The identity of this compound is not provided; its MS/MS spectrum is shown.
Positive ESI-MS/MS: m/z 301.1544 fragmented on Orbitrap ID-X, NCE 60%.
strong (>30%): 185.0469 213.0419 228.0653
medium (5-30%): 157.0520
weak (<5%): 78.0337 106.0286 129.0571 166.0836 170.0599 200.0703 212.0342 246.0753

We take [M+H]+, so the intact neutral weighs 301.1544 - 1.0073 = 300.1471 Da.
17 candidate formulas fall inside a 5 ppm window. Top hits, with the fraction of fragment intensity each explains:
C15H22F2N2S -0.2 ppm, 65%
C17H20N2O3 -0.9 ppm, 97%
C10H17FN8O2 +4.2 ppm, 36%
C15H22F2N2S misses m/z 185.0469; C17H20N2O3 gets it as C11H7NO2+.
Top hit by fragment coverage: C17H20N2O3 [-0.9 ppm, RDBE 9]
Here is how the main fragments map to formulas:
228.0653 C13H10NO3+, loss of diethylamine (C4H11N)
213.0419 C12H7NO3+, loss of C5H14N
185.0469 C11H7NO2+, loss of C6H14NO
157.0520 C10H7NO+, loss of C7H14NO2
Fragment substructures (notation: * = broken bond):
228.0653 *C(=O)c1cccnc1Oc1ccccc1OC
213.0419 *Oc1ccccc1Oc1ncccc1C(*)=O
185.0469 *Oc1ccccc1Oc1ncccc1*
All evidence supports C17H20N2O3 with the connectivity CCN(CC)C(=O)c1cccnc1Oc1ccccc1OC.
